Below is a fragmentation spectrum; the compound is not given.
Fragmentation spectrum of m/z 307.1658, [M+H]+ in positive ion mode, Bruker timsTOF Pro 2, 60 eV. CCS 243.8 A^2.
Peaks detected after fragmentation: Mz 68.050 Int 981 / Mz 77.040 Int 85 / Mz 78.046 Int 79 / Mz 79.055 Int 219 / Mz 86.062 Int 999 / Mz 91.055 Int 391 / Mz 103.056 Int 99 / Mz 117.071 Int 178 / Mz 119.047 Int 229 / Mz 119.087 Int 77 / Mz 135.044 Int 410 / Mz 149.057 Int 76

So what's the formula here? C16H22N2O4
Please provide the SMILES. CC(C)(CNC(=O)C1CC(O)CN1)c1ccc2c(c1)OCO2
Compound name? N-[2-(1,3-dioxaindan-5-yl)-2-methylpropyl]-4-hydroxypyrrolidine-2-carboxamide
